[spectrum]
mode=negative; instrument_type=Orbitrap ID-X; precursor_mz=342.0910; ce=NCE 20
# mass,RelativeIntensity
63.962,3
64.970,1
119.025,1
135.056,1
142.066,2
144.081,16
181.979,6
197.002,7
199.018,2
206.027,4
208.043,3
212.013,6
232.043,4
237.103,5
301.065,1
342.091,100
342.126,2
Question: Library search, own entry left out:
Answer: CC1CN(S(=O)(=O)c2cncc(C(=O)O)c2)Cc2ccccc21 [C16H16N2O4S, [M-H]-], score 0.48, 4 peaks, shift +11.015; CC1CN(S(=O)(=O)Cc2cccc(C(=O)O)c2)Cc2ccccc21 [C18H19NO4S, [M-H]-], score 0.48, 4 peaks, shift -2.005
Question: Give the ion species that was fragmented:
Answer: [M-H]-
Question: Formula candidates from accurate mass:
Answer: C14H21ClF3NOS (-0.5 ppm), C14H15F2N3O5 (+0.9 ppm), C17H17N3O3S (-2.3 ppm), C17H20ClF2NS (+2.8 ppm), C13H20ClF2NO5 (-4.5 ppm); 42 CHNOPSFCl formulas within 5 ppm
Question: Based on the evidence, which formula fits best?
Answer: C17H17N3O3S
Question: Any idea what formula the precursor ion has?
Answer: C17H16N3O3S-
Question: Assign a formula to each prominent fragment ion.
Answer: 212.013 C7H6N3O3S-; 197.002 C7H5N2O3S-; 181.979 C6H2N2O3S-; 144.081 C10H10N-
Question: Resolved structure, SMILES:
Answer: Cc1ccc2c(c1)CCC2NS(=O)(=O)c1cnc2onc(C)c2c1
